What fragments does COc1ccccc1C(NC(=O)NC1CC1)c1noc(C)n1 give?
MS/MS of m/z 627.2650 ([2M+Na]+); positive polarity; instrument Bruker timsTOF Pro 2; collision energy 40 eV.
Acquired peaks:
325.1276, 1.000 C15H18N4NaO3+
241.0954, 0.120 C12H14N2NaO2+
136.0764, 0.111 C8H10NO+
219.1126, 0.023 C12H15N2O2+
CCS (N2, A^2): 250.7
